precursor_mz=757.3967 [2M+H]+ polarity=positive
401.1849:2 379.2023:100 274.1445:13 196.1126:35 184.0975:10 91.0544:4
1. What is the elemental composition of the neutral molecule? C23H26N2O3
2. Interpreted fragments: 379.2023 C23H27N2O3+; 274.1445 C16H20NO3+; 196.1126 C14H14N+; 184.0975 C9H14NO3+; 91.0544 C7H7+
3. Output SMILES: O=C(C1CC(=O)N(c2ccccc2)C1)N1CCC(OCc2ccccc2)CC1
4. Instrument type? Bruker timsTOF Pro 2
5. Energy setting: 40 eV
6. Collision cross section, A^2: 277.7
